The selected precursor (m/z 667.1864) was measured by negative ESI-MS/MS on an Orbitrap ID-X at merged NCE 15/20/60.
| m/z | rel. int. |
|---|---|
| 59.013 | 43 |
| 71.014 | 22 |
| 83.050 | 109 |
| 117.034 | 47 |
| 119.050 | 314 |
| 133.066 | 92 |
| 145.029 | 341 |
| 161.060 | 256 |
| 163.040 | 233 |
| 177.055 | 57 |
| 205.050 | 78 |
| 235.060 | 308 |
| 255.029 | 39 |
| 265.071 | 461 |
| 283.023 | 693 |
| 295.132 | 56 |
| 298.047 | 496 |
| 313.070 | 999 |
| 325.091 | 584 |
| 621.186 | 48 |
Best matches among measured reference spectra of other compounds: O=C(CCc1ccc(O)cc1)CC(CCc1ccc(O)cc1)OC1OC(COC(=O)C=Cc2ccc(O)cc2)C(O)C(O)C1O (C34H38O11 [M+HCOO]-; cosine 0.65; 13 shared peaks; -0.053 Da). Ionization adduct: [M+HCOO]-. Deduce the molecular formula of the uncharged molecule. C29H34O15. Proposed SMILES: COc1ccc(-c2cc(=O)c3c(O)c(OC)c(OC4OC(CO)C(O)C(O)C4OC4OC(C)C(O)C(O)C4O)cc3o2)cc1.
